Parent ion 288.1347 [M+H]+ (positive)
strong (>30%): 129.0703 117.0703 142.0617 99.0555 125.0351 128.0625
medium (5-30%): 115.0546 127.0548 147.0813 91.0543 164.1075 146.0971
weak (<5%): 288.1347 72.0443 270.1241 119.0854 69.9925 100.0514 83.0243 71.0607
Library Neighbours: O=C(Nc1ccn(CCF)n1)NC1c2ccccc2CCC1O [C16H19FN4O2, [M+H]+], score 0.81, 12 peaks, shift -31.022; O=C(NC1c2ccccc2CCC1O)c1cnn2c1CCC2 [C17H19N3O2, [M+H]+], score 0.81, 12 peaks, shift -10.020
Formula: C15H17N3O3
Fragments: 142.0617 C5H8N3O2+, 129.0703 C10H9+, 117.0703 C9H9+
Smiles: Cc1cc(NC(=O)NC2(CO)Cc3ccccc3C2)no1
Instrument: Bruker timsTOF Pro 2
Collision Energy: 20/40/60 eV combined
Ccs: 165.1
